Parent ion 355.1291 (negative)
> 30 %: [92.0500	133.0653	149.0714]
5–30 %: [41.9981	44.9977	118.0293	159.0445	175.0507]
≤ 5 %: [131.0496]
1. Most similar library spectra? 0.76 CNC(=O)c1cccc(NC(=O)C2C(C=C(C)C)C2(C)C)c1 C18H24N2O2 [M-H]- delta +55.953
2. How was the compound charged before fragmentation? [M+HCOO]-
3. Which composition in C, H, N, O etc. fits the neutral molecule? C18H18N2O3
4. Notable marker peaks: 41.9981 = cyanate
5. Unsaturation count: 11
6. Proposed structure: CNC(=O)c1cccc(NC(=O)C2CCOc3ccccc32)c1
7. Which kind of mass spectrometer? Orbitrap ID-X
8. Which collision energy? NCE 60
